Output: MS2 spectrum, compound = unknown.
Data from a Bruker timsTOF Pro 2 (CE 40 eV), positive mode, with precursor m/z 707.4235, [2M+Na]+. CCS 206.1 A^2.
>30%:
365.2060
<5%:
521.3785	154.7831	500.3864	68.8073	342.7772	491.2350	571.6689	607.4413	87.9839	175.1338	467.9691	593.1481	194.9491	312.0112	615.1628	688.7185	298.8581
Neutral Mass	342.2168
Precursor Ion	C36H52N12NaO2+
Fragments	365.2060 C18H26N6NaO+
Formula	C18H26N6O
Rdbe	9
Groups	amide, secondary amine, pyrazole, pyrimidine
Smiles	Cc1cc(C)nc(-n2cc(C(=O)N3CCCNCC3)c(C(C)C)n2)n1
